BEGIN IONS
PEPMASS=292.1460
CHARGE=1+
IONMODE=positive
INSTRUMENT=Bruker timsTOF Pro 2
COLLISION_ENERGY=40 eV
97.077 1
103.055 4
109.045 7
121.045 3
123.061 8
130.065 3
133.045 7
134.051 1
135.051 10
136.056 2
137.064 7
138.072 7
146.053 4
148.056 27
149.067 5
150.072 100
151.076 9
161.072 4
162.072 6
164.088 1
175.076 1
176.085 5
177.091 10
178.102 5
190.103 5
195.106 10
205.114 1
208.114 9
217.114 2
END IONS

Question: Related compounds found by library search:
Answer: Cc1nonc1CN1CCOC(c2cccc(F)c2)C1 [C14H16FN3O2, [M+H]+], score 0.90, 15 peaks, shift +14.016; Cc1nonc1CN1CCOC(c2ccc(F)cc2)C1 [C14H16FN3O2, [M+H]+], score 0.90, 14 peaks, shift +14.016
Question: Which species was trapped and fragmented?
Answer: [M+H]+
Question: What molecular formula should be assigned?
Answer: C15H18FN3O2
Question: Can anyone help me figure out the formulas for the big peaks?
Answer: 195.106 C11H14FNO+, 150.072 C9H9FN+, 148.056 C9H7FN+
Question: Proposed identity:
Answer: 2-(4-fluorophenyl)-6-methyl-4-[(4-methyl-1,2,5-oxadiazol-3-yl)methyl]morpholine
Question: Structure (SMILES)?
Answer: Cc1nonc1CN1CC(C)OC(c2ccc(F)cc2)C1
